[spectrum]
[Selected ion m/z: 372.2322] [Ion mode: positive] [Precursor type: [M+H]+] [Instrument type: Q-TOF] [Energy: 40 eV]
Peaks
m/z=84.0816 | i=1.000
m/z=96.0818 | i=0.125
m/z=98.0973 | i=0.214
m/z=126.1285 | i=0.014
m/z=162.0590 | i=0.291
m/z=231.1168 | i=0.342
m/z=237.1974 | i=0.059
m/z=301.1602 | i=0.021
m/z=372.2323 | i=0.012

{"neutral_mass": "371.2243", "precursor_ion": "C18H34N3O3S+", "fragments": "237.1974 C14H25N2O+; 162.0590 C6H12NO2S+; 98.0973 C6H12N+; 96.0818 C6H10N+; 84.0816 C5H10N+", "diagnostic_ions": "84.0816 = tetrahydropyridinium (piperidine type)", "formula": "C18H33N3O3S", "rdbe": "4", "groups": "amide; tertiary amine; sulfonamide; piperidine; pyrrolidine", "name": "1-(2,6-dimethylpiperidin-1-yl)-2-[4-(pyrrolidine-1-sulfonyl)piperidin-1-yl]ethan-1-one", "smiles": "CC1CCCC(C)N1C(=O)CN1CCC(S(=O)(=O)N2CCCC2)CC1"}
